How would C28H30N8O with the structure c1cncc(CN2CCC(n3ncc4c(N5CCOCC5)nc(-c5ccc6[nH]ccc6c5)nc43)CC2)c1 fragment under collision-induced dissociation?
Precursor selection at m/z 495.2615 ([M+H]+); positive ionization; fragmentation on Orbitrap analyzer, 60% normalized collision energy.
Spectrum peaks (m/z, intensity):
[68.049] 5 (C4H6N+), [80.049] 5 (C5H6N+), [82.065] 6 (C5H8N+), [83.073] 14 (C5H9N+), [93.057] 9 (C6H7N+), [94.065] 6 (C6H8N+), [96.081] 6 (C6H10N+), [110.060] 20, [121.076] 100 (C7H9N2+), [133.076] 6 (C8H9N2+), [144.081] 7 (C10H10N+), [146.097] 8 (C10H12N+), [158.097] 6 (C11H12N+), [173.107] 6 (C11H13N2+), [175.123] 47 (C11H15N2+), [321.147] 27 (C17H17N6O+), [387.195] 13 (C22H23N6O+)
